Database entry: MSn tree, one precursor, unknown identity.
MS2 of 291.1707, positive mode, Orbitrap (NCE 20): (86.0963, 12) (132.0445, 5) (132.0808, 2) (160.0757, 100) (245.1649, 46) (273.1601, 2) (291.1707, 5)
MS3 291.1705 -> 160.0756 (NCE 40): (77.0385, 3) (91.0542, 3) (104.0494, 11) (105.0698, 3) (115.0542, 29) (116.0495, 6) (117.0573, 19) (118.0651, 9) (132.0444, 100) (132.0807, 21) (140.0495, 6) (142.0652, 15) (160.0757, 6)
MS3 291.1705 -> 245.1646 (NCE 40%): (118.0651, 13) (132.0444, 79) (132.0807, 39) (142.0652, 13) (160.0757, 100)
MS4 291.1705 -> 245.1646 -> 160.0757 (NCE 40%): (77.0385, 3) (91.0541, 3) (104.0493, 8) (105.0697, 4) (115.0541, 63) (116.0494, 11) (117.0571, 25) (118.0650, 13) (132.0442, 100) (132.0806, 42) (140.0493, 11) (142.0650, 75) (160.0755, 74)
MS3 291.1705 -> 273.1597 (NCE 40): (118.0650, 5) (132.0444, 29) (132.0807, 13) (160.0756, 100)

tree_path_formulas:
C16H23N2O3+ -(C6H13NO2)-> C10H10NO+
C16H23N2O3+ -(CH2O2)-> C15H21N2O+ -(C5H11N)-> C10H10NO+
C16H23N2O3+ -(H2O)-> C16H21N2O2+
What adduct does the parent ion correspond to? [M+H]+. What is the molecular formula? C16H22N2O3. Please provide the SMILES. CCC(C)C(NC(=O)N1CCCc2ccccc21)C(=O)O.
